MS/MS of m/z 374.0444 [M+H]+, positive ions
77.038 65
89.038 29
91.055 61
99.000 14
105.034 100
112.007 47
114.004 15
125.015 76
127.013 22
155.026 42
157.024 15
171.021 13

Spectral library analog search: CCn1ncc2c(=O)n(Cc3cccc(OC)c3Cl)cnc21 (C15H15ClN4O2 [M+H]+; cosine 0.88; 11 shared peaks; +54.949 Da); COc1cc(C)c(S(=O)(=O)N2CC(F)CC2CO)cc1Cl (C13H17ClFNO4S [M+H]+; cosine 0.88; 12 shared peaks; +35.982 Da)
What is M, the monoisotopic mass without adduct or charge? 373.0362
Deduce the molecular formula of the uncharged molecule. C13H15ClF3NO4S
MS2 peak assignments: 155.026 C8H8ClO+, 125.015 C7H6Cl+, 105.034 C7H5O+, 91.055 C7H7+, 77.038 C6H5+
Proposed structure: COc1cc(C)c(S(=O)(=O)N2CCC(O)(C(F)(F)F)C2)cc1Cl
Instrument: Bruker timsTOF Pro 2
Collision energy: 60 eV
Collision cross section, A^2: 174.8
